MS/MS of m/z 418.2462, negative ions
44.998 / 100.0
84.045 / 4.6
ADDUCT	[M+HCOO]-
CANDIDATE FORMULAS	C11H33FN9O2P (+0.3 ppm), C20H31N5O2 (+0.6 ppm), C15H31F4N5O (+4.1 ppm), C19H36ClN3O2 (-4.3 ppm); 12 CHNOPSFCl formulas within 5 ppm
FORMULA	C20H31N5O2
FRAGMENTS	84.045 C4H6NO-
SMILES	C1CC(C)CCN1C(=O)N1CC(CNC(=O)C2CC2)C(c2cncn2C)C1
INSTRUMENT	Orbitrap ID-X
COLLISION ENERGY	NCE 60
